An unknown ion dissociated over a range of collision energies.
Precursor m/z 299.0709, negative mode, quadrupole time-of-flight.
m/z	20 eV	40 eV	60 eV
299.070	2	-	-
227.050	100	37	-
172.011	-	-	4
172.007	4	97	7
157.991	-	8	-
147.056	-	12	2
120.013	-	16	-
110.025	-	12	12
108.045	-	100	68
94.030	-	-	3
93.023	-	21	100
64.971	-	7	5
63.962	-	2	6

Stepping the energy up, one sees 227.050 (C9H11N2O3S-) lose its lead to 93.023 (C5H3NO-).
ADDUCT: [M-H]-
FORMULA: C12H16N2O5S
SMILES: COc1cncc(S(=O)(=O)N(CCC(=O)O)C2CC2)c1
NAME: 3-(N-cyclopropyl-5-methoxypyridine-3-sulfonamido)propanoic acid
